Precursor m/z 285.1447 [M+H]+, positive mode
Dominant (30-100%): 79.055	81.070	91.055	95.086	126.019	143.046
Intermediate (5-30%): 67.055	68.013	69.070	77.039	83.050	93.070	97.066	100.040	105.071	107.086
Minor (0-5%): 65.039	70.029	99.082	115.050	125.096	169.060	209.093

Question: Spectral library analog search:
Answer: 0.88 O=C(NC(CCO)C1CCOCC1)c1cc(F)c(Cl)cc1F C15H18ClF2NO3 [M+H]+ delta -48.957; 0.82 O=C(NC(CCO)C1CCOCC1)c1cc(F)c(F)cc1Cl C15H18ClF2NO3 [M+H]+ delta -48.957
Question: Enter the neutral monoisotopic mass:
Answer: 284.1372
Question: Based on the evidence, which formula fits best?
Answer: C13H20N2O5
Question: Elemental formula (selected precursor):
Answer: C13H21N2O5+
Question: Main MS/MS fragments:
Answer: 126.019 C5H4NO3+, 95.086 C7H11+, 79.055 C6H7+
Question: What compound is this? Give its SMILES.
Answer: COc1cc(C(=O)NC(CCO)C2CCOCC2)on1
Question: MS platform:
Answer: Bruker timsTOF Pro 2
Question: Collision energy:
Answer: 40 eV
Question: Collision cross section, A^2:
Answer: 165.2
